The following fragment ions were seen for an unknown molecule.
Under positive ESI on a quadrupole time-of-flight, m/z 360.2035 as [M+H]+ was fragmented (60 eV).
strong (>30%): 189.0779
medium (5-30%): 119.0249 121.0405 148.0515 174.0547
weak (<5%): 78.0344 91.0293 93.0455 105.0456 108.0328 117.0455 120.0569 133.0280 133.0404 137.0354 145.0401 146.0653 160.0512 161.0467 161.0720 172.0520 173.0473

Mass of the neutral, [M+H]+ basis: 360.2035 - 1.0073 = 359.1962 Da
Note: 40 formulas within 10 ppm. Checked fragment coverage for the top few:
C18H25N5O3 +1.3 ppm, 100%
C15H26FN5O4 -1.8 ppm, 90%
C12H26N9O2P +4.2 ppm, 90%
Looks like C18H25N5O3 is the answer: fragments fit, +1.3 ppm, RDBE 9.
Interpreting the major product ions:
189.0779 C9H9N4O+, loss of C9H17NO2
173.0473 C8H5N4O+, loss of C10H21NO2
172.0520 C9H6N3O+, loss of C9H20N2O2
121.0405 C6H5N2O+, loss of C12H21N3O2
105.0456 C6H5N2+, loss of C12H21N3O3
91.0293 C5H3N2+, loss of C13H23N3O3
Interpreted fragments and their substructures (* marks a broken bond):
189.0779 *C(=O)Nc1cnc2c(c1)c(C)nn2C
Result: N-{1,3-dimethyl-1H-pyrazolo[3,4-b]pyridin-5-yl}-2-methyl-1,9-dioxa-4-azaspiro[5.5]undecane-4-carboxamide | C18H25N5O3 | Cc1nn(C)c2ncc(NC(=O)N3CC(C)OC4(CCOCC4)C3)cc12
